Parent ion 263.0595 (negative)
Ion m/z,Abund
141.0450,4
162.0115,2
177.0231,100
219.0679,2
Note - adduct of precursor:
[M-H]-
Anyone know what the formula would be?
C13H13ClN2O2
Calculate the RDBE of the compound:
8
Translate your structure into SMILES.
O=C(O)CCCNc1ccnc2cc(Cl)ccc12
Can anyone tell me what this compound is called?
4-[(7-chloroquinolin-4-yl)amino]butanoic acid
MS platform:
Bruker timsTOF Pro 2
CE:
40 eV
CCS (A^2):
160.4
